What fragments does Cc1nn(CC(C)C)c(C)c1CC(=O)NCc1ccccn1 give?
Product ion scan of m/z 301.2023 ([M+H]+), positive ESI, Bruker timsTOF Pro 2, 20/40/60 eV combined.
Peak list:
m/z,INTENSITY
301.203,100
109.077,93
165.139,62
92.050,14
193.134,11
137.071,3
